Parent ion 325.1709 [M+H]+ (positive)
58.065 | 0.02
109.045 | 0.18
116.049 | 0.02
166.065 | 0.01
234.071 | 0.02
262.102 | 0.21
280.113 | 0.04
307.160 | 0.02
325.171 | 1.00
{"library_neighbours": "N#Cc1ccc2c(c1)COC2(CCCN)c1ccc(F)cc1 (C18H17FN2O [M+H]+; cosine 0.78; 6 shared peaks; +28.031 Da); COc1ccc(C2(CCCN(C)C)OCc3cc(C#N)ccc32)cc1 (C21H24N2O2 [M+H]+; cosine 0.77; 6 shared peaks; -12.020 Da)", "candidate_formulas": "C12H22F6N2O (0.0 ppm), C20H21FN2O (-0.5 ppm), C12H25FN4O3S (+1.5 ppm), C11H24N4O7 (-2.7 ppm), C7H20F4N8O2 (-2.8 ppm); 16 CHNOPSFCl formulas within 5 ppm", "formula": "C20H21FN2O", "fragments": "280.113 C18H15FNO+, 262.102 C18H13FN+, 109.045 C7H6F+", "class": "Benzene and substituted derivatives / Phenylbutylamines", "groups": "tertiary amine; nitrile; benzene ring; aryl fluoride", "smiles": "CN(C)CCCC1(c2ccc(F)cc2)OCc2cc(C#N)ccc21", "name": "Escitalopram", "instrument": "Orbitrap ID-X", "collision_energy": "20% (normalized)"}
